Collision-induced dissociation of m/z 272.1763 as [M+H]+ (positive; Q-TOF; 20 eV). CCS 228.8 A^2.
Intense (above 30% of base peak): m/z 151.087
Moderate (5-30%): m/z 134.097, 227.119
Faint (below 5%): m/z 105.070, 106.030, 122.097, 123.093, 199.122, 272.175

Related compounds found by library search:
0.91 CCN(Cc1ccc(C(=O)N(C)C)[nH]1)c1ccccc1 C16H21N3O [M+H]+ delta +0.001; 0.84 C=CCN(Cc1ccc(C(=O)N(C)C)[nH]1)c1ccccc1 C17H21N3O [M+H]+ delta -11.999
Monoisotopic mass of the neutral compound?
271.1685
Chemical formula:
C16H21N3O
Which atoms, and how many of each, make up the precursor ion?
C16H22N3O+
Label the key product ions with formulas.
227.119 C14H15N2O+, 151.087 C8H11N2O+, 134.097 C9H12N+, 122.097 C8H12N+, 106.030 C6H4NO+
Neutral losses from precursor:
C2H7N (dimethylamine or ethylamine) to 227.119
Annotation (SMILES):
Cc1cccc(N(C)Cc2ccc(C(=O)N(C)C)[nH]2)c1
